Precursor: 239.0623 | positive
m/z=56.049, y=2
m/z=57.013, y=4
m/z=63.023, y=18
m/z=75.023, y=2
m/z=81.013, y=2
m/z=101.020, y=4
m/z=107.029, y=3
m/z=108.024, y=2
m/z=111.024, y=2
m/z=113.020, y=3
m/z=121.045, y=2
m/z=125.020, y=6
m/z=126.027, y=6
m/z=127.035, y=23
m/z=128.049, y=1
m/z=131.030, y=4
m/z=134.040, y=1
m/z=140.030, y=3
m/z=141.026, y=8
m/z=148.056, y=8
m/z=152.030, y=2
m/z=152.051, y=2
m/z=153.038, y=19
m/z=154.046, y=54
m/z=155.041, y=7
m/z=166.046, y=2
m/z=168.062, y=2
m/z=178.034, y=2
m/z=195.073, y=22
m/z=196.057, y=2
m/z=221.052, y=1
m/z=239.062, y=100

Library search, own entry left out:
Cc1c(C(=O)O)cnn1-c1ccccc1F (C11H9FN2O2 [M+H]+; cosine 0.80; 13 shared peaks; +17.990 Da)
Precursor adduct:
[M+H]+
From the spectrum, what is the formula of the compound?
C11H8F2N2O2
Precursor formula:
C11H9F2N2O2+
Which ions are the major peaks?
195.073 C10H9F2N2+; 113.020 C6H3F2+
Losses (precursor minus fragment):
CO2 (carbon dioxide) to 195.073
Substructure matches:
carboxylic acid; benzene ring; pyrazole; aryl fluoride
Which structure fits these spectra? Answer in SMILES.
Cc1c(C(=O)O)cnn1-c1ccc(F)cc1F
Instrument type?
Orbitrap ID-X, MSn scans merged into one pseudo-MS2
Which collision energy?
stepped or merged NCE 20/40/45/60
